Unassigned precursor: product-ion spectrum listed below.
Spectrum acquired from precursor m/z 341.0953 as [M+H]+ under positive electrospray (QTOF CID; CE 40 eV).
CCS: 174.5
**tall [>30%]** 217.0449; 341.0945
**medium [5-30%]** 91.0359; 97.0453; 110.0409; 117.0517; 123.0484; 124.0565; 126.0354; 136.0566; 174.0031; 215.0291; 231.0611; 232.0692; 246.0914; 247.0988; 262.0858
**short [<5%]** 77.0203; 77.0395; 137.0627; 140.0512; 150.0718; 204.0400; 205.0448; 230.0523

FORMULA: C13H16F4N2O2S
SMILES: CNS(=O)(=O)c1ccc(N2CCCC(C(F)(F)F)C2)c(F)c1
NAME: 3-fluoro-N-methyl-4-[3-(trifluoromethyl)piperidin-1-yl]benzene-1-sulfonamide
